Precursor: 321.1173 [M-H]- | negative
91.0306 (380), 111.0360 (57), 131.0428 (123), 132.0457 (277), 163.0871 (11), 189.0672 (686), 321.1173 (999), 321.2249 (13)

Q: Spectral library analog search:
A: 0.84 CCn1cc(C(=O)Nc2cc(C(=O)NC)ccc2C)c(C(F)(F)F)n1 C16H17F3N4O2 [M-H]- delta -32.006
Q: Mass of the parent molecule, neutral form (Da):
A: 322.1241
Q: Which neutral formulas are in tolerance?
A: C15H16F2N4O2 (+1.4 ppm), C10H14N10O3 (-1.4 ppm), C12H17F3N4O3 (-2.2 ppm), C14H18N4O5 (-9.8 ppm); 53 CHNOPSFCl formulas within 10 ppm
Q: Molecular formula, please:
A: C15H16F2N4O2
Q: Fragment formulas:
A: 189.0672 C10H9N2O2-, 132.0457 C8H6NO-, 131.0428 C5H5F2N2-, 111.0360 C5H4FN2-, 91.0306 C5H3N2-
Q: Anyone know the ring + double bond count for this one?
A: 9
Q: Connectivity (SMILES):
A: O=C(NC)c1ccc(C)c(NC(=O)c2cn(C)nc2C(F)F)c1
Q: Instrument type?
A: Bruker timsTOF Pro 2
Q: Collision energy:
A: stepped 20/40/60 eV
Q: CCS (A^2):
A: 178.9
